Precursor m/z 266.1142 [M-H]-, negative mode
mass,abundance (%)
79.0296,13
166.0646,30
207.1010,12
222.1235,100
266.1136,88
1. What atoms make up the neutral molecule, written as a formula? C12H17N3O4
2. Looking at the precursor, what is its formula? C12H16N3O4-
3. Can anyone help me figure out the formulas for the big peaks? 222.1235 C11H16N3O2-; 79.0296 C4H3N2-
4. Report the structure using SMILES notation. COc1cc(C(=O)N2CCCC(C(=O)O)C2)nn1C
5. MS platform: Bruker timsTOF Pro 2
6. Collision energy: 20/40/60 eV combined
7. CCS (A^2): 173.1
